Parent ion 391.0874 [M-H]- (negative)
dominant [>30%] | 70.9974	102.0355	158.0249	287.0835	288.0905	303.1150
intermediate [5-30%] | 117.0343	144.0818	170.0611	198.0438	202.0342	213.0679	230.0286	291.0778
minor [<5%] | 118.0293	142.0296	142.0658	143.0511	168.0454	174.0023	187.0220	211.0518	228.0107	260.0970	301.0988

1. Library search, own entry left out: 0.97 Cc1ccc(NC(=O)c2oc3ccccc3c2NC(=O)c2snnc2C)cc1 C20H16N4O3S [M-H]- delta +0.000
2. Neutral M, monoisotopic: 392.0943
3. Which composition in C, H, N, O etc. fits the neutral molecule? C20H16N4O3S
4. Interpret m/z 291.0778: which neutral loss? C3H4N2S
5. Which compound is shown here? 4-methyl-N-{2-[(3-methylphenyl)carbamoyl]-1-benzofuran-3-yl}-1,2,3-thiadiazole-5-carboxamide
6. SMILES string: c12ccccc1c(NC(=O)c1snnc1C)c(C(=O)Nc1cccc(C)c1)o2
7. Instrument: Bruker timsTOF Pro 2
8. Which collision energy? 40 eV
9. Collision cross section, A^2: 192.9
